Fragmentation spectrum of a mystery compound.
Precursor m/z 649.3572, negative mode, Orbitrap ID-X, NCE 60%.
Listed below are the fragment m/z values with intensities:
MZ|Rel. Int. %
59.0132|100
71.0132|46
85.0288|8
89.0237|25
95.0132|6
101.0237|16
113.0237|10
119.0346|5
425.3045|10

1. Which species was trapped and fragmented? [M-H]-
2. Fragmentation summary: 89.0237 C3H5O3-; 71.0132 C3H3O2-; 59.0132 C2H3O2-
3. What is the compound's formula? C35H54O11
4. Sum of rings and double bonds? 9
5. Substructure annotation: carboxylic acid; alcohol; glycoside
6. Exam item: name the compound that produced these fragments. Fallaxsaponin A
7. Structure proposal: OC(=O)C1(C)C(OC2OC(CO)C(O)C(O)C2O)C(O)CC2(C)C3CCC4=C(CCC5(C(=O)O)CCC(C)(C)CC45)C3(C)CCC21
